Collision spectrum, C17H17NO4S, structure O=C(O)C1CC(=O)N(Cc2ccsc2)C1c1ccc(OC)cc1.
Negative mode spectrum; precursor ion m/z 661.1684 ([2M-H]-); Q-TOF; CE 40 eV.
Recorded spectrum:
Big peaks: [330.0802 [C17H16NO4S-]]
Mid-size peaks: [132.0573 [C9H8O-], 147.0820 [C10H11O-]]
